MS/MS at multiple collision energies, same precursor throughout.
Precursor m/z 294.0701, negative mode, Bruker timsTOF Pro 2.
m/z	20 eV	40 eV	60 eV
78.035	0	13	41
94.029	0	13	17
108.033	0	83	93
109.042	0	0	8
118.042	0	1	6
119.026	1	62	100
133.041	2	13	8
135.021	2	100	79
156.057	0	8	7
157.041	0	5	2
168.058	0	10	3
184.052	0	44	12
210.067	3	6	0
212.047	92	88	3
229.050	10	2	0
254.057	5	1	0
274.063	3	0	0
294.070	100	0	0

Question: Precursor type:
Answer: [M-H]-
Question: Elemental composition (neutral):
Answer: C13H11F2N3O3
Question: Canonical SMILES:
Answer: O=C(Nc1cccnc1OCC(F)F)c1ncccc1O
